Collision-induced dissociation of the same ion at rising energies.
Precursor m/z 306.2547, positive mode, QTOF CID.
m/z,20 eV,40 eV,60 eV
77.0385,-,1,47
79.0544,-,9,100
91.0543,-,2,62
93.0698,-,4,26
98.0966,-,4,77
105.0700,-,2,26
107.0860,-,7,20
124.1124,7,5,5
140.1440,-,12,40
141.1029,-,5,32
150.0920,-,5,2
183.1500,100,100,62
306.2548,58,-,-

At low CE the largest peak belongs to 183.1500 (C10H19N2O+); by high CE, 79.0544 (C6H7+) is largest.
ADDUCT: [M+H]+
FRAGMENTS: 183.1500 C10H19N2O+, 141.1029 C7H13N2O+, 140.1440 C9H18N+, 107.0860 C8H11+, 105.0700 C8H9+, 98.0966 C6H12N+, 93.0698 C7H9+, 91.0543 C7H7+
FORMULA: C18H31N3O
SMILES: CCCN1CCC(CNC(=O)N2CC3CC=CCC3C2)CC1
NAME: N-[(1-propylpiperidin-4-yl)methyl]-2,3,3a,4,7,7a-hexahydro-1H-isoindole-2-carboxamide
